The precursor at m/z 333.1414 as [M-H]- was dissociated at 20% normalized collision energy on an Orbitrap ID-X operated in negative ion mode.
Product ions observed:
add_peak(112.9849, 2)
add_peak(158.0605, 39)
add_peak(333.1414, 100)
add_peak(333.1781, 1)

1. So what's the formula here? C18H20F2N2O2
2. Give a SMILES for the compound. c12ccccc1c(=O)[nH]c(C(=O)NC1CCC(C(F)F)CC1)c2C
